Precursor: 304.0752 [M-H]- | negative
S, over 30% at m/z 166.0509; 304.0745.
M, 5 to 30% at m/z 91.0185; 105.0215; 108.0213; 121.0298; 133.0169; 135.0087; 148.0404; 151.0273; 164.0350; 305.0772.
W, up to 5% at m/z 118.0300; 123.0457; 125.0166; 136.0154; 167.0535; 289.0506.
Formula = C16H16ClNO3
Rdbe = 9
Smiles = COc1ccc(C(=O)NCCc2ccc(Cl)cc2)c(O)c1
Name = N-[2-(4-chlorophenyl)ethyl]-2-hydroxy-4-methoxybenzamide
Instrument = Bruker timsTOF Pro 2
Collision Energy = stepped 20/40/60 eV
Ccs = 175.3
